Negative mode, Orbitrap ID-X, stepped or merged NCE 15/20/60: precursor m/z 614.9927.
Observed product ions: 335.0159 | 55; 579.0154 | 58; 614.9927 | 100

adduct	[M+Cl]-
formula	C23H18Cl2F4N2O5S
smiles	CS(=O)(=O)CC(=O)N1CC2(C1)OCc1cc(C3=NOC(c4cc(Cl)c(F)c(Cl)c4)(C(F)(F)F)C3)ccc12
name	Sarolaner
